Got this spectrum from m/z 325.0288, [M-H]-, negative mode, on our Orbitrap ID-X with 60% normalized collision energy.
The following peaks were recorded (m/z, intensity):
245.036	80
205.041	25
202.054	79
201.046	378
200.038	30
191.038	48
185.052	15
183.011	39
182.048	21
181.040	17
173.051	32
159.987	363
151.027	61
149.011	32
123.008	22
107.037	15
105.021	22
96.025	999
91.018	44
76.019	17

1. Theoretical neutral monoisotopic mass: 326.0373
2. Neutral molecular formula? C13H11FN2O5S
3. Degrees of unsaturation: 9
4. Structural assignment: COc1ccc(C(=O)O)cc1NS(=O)(=O)c1cncc(F)c1
